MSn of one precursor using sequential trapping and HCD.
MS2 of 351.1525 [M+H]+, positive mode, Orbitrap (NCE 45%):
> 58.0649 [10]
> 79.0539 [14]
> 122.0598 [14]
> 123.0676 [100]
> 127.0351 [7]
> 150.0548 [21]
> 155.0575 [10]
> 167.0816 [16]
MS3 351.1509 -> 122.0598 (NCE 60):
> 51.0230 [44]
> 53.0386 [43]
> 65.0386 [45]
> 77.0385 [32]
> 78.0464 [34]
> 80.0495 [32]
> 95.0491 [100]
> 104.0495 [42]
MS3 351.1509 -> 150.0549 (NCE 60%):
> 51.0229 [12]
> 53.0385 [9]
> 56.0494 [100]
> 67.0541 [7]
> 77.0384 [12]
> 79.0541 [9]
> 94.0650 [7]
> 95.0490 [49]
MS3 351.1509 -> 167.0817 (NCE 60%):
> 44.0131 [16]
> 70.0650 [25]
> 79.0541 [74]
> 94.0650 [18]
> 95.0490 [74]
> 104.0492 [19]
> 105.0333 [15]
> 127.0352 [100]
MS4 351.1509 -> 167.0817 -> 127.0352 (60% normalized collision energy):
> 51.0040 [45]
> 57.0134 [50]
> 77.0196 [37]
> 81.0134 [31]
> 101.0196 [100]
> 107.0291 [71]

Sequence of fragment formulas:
C18H21F2N2O3+ -(C11H13F2NO2)-> C7H8NO+
C18H21F2N2O3+ -(C10H13F2NO)-> C8H8NO2+
C18H21F2N2O3+ -(C10H10F2O)-> C8H11N2O2+
{"formula": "C18H20F2N2O3", "smiles": "N(C(=O)c1cc(CC)[nH]c(=O)c1)C(CC)C(O)c1c(F)cccc1F"}
